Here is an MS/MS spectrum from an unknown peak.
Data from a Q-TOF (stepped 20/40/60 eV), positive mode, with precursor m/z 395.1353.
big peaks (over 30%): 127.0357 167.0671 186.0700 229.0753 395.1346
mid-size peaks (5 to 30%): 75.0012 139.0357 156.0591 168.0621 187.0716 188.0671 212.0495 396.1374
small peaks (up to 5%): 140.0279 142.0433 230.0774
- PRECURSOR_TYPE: [M+H]+
- Mass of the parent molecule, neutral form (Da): 394.1275
- Can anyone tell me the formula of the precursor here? C18H21F2N4O2S+
- Identify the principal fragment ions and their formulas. 229.0753 C8H13N4O2S+, 186.0700 C7H12N3OS+, 168.0621 C9H8F2N+, 167.0671 C10H9F2+, 127.0357 C7H5F2+
- Calculated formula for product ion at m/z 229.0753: C8H13N4O2S+
- Seeing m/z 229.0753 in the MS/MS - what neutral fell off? C10H8F2
- Deduce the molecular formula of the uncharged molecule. C18H20F2N4O2S
- Calculate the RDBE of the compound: 10
- Does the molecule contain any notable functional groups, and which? urea; benzene ring; aryl fluoride
- In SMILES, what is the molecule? O=C(Nc1nnc(C2CCOCC2)s1)NC1(c2ccc(F)cc2F)CCC1
